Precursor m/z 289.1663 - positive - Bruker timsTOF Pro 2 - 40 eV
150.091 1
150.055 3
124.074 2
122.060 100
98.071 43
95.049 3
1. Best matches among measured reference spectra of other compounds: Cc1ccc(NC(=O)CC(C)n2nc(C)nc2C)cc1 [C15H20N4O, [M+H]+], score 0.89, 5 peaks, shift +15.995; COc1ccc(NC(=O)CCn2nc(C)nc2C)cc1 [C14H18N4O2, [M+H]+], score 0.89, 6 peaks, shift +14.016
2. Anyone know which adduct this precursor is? [M+H]+
3. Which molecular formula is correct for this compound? C15H20N4O2
4. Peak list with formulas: 150.055 C8H8NO2+, 122.060 C7H8NO+, 98.071 C4H8N3+, 95.049 C6H7O+
5. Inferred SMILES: COc1ccc(NC(=O)CC(C)n2nc(C)nc2C)cc1
